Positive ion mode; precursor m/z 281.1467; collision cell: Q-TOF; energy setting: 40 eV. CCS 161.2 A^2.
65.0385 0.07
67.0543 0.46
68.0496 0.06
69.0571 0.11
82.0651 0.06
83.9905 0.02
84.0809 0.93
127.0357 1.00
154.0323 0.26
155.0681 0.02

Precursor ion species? [M+H-H2O]+
From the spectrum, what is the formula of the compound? C15H20F2N2O2
Which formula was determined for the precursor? C15H19F2N2O+
Calculate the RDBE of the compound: 6
SMILES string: CC(CNC(=O)NCC(O)C1CC1)c1ccc(F)c(F)c1
